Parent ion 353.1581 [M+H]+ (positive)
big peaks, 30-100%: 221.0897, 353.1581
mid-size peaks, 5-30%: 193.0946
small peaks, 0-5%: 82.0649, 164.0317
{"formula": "C17H19F3N4O", "smiles": "Cc1nc2ccccc2n1C1CN(C2CCN(CC(F)(F)F)C2=O)C1", "instrument": "Orbitrap ID-X", "collision_energy": "20% (normalized)"}
